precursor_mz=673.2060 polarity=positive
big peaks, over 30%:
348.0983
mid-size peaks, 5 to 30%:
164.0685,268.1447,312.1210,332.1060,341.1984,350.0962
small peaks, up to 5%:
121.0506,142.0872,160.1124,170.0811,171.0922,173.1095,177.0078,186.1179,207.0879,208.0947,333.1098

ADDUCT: [2M+Na]+
FORMULA: C16H20ClNO4
PRECURSOR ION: C32H40Cl2N2NaO8+
FRAGMENTS: 164.0685 C7H11NNaO2+; 142.0872 C7H12NO2+
SMILES: COC(=O)C1CCN(C(=O)COc2c(C)cccc2Cl)CC1
INSTRUMENT: Bruker timsTOF Pro 2
COLLISION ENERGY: 60 eV
CCS: 262.0
